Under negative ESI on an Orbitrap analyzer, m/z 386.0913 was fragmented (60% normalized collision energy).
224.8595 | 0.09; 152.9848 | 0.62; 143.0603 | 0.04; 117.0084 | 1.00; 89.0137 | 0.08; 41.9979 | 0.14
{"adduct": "[M-H]-", "candidate_formulas": "C19H18ClN3O4 (0.0 ppm), C13H21F3N3O3PS (-2.0 ppm), C12H24Cl2N5O3P (-2.1 ppm), C15H19F2N5OS2 (-3.4 ppm); 71 CHNOPSFCl formulas within 5 ppm", "formula": "C19H18ClN3O4", "smiles": "O=C1Nc2nc(Cl)ccc2C2(CCN(C(=O)OCc3ccccc3)CC2)O1"}
